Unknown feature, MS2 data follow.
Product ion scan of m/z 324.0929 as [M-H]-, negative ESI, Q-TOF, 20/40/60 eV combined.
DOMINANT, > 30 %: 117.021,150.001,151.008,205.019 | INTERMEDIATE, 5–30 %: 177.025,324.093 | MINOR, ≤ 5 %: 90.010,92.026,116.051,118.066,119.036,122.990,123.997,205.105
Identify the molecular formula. C16H15N5OS
Identify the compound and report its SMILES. CC(Sc1ncnc2[nH]cnc12)C(=O)N1CCc2ccccc21
